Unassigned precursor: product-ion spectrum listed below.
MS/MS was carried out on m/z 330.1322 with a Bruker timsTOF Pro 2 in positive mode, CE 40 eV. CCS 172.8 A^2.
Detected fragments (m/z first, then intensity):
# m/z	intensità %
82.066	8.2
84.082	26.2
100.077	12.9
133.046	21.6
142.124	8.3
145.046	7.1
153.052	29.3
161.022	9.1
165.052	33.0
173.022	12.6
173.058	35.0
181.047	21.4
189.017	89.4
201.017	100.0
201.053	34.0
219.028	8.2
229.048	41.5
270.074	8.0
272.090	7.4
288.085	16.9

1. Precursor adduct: [M+H]+
2. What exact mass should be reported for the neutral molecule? 329.1239
3. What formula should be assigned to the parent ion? C16H19F3NO3+
4. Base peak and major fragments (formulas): 288.085 C13H13F3NO3+; 229.048 C11H8F3O2+; 201.053 C10H8F3O+; 201.017 C9H4F3O2+; 189.017 C8H4F3O2+; 173.058 C9H8F3+; 100.077 C5H10NO+; 84.082 C5H10N+
5. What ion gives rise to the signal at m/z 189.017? C8H4F3O2+
6. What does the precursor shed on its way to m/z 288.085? C3H6
7. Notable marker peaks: 84.082 = tetrahydropyridinium (piperidine type)
8. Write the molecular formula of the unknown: C16H18F3NO3
9. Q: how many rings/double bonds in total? 7
10. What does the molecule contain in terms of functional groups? amide, alcohol, benzene ring, piperidine, trifluoromethyl
11. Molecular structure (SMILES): C=CCOc1ccc(C(F)(F)F)cc1C(=O)N1CCC(O)CC1
